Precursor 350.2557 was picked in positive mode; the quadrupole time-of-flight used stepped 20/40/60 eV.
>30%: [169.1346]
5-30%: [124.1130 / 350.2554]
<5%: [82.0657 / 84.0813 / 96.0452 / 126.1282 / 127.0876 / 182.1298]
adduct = [M+H]+
formula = C18H31N5O2
groups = tertiary amine, urea, piperazine, pyrrolidine
smiles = n1oc(CN2CCN(C(=O)NCC3CCN(CCC)C3)CC2)cc1C
name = 4-[(3-methyl-1,2-oxazol-5-yl)methyl]-N-[(1-propylpyrrolidin-3-yl)methyl]piperazine-1-carboxamide
